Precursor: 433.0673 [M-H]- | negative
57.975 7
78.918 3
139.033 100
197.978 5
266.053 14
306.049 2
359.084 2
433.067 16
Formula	C18H19ClN6OS2
Precursor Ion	C18H18ClN6OS2-
Fragments	266.053 C10H12N5S2-, 197.978 C8H5ClNOS-, 57.975 CNS-
Rdbe	12
Groups	amide; thioether; benzene ring; pyrimidine; aryl chloride
Smiles	Cc1cc(C)nc(SCc2nnc(SCC(=O)Nc3cccc(Cl)c3)n2C)n1
Instrument	Orbitrap ID-X
Collision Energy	NCE 20/30/60 merged
